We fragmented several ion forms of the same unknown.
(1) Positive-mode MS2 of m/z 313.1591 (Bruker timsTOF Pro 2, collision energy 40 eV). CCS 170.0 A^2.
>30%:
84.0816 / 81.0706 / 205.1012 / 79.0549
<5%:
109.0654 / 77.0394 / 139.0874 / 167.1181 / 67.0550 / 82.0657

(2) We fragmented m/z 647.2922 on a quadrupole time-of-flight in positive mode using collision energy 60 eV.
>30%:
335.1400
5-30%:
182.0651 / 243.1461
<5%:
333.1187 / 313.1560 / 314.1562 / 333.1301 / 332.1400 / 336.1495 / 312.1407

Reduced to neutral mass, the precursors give 312.1518 from 313.1591 as [M+H]+, 312.1515 from 647.2922 as [2M+Na]+.
Q: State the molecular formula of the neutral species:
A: C15H24N2O3S
Q: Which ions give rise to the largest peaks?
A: from the [2M+Na]+ precursor, 335.1400 C15H24N2NaO3S+, 243.1461 C13H20N2NaO+
Q: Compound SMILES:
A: O=C(C1CC1C1CC1)N1CCCC(N2CCCS2(=O)=O)C1
